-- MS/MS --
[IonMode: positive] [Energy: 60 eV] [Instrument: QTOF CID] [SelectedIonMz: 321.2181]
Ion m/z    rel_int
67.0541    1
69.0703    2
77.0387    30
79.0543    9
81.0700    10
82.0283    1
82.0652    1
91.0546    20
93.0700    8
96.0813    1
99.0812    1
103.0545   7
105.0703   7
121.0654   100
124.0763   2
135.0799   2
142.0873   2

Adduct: [M+H]+
Formula: C18H28N2O3
Smiles: CCCOc1ccc(CNC(=O)N2CCC(CO)CC2)c(C)c1
